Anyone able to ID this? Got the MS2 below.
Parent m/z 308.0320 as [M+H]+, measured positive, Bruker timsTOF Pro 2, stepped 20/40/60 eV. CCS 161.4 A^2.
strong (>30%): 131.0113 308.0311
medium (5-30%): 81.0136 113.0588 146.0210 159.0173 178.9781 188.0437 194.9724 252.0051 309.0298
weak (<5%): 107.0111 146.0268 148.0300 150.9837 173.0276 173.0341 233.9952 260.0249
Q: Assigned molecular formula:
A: C10H8F3N3O3S
Q: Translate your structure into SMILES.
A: c1(F)c(F)cc(S(=O)(=O)Nc2noc(CC)n2)cc1F
Q: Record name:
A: N-(5-ethyl-1,2,4-oxadiazol-3-yl)-3,4,5-trifluorobenzene-1-sulfonamide
